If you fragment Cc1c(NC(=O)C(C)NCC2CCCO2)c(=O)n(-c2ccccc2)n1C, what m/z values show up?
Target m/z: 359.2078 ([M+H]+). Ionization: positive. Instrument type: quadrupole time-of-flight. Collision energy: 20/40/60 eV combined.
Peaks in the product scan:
+ (<5%): 67.0545 110.0970 118.0656 139.0862 187.0868 214.0975 230.1297. ++ (5-30%): 83.0606 84.0810 85.0649 94.0653 137.0716 159.0921 202.0981 240.1137 258.1243 341.1978. +++ (>30%): 128.1073 204.1136 359.2084.
CCS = 187.1
